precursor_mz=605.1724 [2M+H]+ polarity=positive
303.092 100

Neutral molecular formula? C14H14N4O2S. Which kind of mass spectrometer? Bruker timsTOF Pro 2. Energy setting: 20 eV. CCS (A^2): 231.0.
